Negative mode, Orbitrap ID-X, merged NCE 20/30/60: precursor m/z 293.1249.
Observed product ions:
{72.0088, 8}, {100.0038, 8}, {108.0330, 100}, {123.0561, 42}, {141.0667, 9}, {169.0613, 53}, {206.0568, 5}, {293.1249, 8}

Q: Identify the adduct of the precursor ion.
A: [M-H]-
Q: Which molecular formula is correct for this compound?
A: C13H18N4O4
Q: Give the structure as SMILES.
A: COc1ccc(NC(=O)NCC(=O)N2CCOCC2)cn1
